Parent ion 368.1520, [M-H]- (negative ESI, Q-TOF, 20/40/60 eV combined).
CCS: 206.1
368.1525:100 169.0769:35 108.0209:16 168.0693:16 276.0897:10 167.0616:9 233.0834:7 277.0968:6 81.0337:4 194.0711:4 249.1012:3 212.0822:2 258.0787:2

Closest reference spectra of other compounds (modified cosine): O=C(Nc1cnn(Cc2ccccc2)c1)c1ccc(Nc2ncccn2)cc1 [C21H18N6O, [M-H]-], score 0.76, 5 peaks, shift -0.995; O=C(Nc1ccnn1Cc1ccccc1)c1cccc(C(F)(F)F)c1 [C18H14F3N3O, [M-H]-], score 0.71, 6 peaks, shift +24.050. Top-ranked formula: C22H19N5O. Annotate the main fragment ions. 276.0897 C15H10N5O-, 169.0769 C11H9N2-, 168.0693 C11H8N2-, 167.0616 C11H7N2-, 108.0209 C4H2N3O-. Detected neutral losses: C7H8 (toluene) to 276.0897. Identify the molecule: N-(1-benzyl-1H-pyrazol-3-yl)-4-[(pyridin-4-yl)amino]benzamide. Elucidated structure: O=C(Nc1ccn(Cc2ccccc2)n1)c1ccc(Nc2ccncc2)cc1.
